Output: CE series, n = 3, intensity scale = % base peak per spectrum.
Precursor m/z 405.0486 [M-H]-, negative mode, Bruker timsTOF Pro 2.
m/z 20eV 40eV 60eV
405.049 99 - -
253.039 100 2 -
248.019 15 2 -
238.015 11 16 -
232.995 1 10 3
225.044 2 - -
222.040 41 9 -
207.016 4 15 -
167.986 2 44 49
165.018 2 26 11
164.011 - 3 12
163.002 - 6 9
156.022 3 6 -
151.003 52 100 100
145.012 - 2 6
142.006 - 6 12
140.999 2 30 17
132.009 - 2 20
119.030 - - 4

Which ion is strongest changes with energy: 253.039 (C11H10ClN2O3-) at the low end, 151.003 (C8H4FS-) at the high end.
Top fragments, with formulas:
253.039 C11H10ClN2O3-, 248.019 C12H7FNO2S-, 222.040 C11H9FNOS-, 167.986 C7H3ClNO2-, 151.003 C8H4FS-, 142.006 C6H5ClNO-, 132.009 C7H2NO2-
Based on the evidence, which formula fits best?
C19H16ClFN2O3S
Structure, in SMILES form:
c1c(C(=O)N(C)CC(=O)Nc2cc(Cl)ccc2OC)sc2cccc(F)c12
